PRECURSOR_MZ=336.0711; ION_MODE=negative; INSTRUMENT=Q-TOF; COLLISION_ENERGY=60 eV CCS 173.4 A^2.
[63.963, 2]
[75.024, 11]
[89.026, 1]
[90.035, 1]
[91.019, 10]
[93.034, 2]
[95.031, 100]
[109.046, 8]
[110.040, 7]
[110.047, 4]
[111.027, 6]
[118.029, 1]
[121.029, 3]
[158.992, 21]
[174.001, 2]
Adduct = [M-H]-
Formula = C16H16FNO4S
Precursor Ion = C16H15FNO4S-
Name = N-[2-(1,3-dioxaindan-5-yl)propan-2-yl]-3-fluorobenzene-1-sulfonamide
Smiles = CC(C)(NS(=O)(=O)c1cccc(F)c1)c1ccc2c(c1)OCO2
